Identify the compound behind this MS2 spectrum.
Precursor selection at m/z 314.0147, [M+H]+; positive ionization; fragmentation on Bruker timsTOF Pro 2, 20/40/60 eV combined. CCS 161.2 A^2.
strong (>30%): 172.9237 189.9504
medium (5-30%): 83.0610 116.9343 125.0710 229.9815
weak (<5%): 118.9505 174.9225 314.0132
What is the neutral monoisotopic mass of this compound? 313.0062. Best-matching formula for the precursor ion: C11H13BrN3O3+. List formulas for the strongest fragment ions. 189.9504 C5H5BrNO2+; 172.9237 C5H2BrO2+; 125.0710 C6H9N2O+. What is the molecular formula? C11H12BrN3O3. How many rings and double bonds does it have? 7. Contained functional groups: amide, furan, aryl bromide. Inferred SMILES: c1(Br)ccc(C(=O)NC(C)(C)c2noc(C)n2)o1.
